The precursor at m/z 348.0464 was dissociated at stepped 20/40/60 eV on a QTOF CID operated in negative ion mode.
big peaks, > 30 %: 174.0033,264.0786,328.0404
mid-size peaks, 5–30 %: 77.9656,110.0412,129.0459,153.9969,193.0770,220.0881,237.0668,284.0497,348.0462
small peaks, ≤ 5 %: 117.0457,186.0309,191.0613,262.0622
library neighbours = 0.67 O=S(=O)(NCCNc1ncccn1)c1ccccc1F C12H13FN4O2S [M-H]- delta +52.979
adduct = [M-H]-
formula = C15H12FN3O4S
rdbe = 11
groups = carboxylic acid, sulfonamide, benzene ring, imidazole, aryl fluoride
smiles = Fc1ccccc1S(=O)(=O)NCc1nc2cc(C(=O)O)ccc2[nH]1
